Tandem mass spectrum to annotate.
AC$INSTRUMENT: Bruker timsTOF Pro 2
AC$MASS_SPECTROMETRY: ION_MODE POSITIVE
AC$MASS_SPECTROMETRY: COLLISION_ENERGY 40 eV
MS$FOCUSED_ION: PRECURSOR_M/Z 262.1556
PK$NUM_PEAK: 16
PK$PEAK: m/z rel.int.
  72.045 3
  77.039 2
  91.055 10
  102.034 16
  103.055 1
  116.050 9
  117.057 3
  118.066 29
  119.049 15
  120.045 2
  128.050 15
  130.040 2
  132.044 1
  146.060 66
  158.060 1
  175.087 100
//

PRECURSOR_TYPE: [M+H]+. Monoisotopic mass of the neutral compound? 261.1477. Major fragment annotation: 175.087 C10H11N2O+, 146.060 C9H8NO+, 118.066 C8H8N+. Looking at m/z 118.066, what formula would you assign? C8H8N+. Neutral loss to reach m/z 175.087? C4H9NO. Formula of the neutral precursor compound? C14H19N3O2. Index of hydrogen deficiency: 7. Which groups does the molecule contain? amide, tertiary amine, nitrile, benzene ring. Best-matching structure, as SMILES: C(COc1ccc(C#N)cc1)N(CC(N)=O)C(C)C.
